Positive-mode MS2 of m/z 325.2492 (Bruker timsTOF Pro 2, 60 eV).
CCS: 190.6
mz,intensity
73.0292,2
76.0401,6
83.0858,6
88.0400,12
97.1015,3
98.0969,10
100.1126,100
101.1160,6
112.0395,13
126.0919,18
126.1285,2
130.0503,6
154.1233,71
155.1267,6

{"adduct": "[M+H]+", "formula": "C18H32N2O3", "groups": "amide", "smiles": "CC1CCCC(OCC(=O)NCCC(=O)N2CCCCCC2)C1"}
